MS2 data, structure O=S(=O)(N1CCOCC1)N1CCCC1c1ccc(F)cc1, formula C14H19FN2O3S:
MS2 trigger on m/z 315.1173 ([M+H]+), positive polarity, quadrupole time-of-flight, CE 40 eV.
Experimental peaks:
84.045 ... 126
86.060 ... 111
88.076 ... 37
95.029 ... 225
109.045 ... 999
115.054 ... 54
121.045 ... 46
122.040 ... 51
127.055 ... 34
129.070 ... 158
133.045 ... 48
134.053 ... 144
135.061 ... 240
147.061 ... 148
149.077 ... 867
158.992 ... 74
164.088 ... 221
Ion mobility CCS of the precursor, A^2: 159.1
